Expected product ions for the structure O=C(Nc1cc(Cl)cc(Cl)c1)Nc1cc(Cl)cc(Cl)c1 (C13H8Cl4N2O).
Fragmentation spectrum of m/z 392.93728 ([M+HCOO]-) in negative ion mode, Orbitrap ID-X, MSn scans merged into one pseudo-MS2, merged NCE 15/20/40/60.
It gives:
No.,Mass,Height,annotation
1,88.01906,0.02,C6H2N-
2,159.97241,1.00,C6H4Cl2N-
3,346.92999,0.97,
